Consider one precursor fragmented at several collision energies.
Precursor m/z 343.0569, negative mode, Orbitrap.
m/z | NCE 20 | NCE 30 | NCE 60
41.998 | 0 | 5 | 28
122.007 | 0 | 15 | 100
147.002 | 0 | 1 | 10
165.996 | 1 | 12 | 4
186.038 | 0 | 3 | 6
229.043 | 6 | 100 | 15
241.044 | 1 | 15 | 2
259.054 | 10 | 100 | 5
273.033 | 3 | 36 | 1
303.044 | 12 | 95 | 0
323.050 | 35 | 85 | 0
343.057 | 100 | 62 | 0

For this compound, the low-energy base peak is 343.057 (C14H13F2N2O4S-) and the high-energy base peak is 122.007 (C6H4NS-).
{"adduct": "[M-H]-", "fragments": "323.050 C14H12FN2O4S-; 303.044 C14H11N2O4S-; 273.033 C13H9N2O3S-; 122.007 C6H4NS-; 41.998 CNO-", "formula": "C14H14F2N2O4S", "smiles": "O=C(NC1CCOCCC1(F)F)c1cc2sc(C(=O)O)cc2[nH]1"}
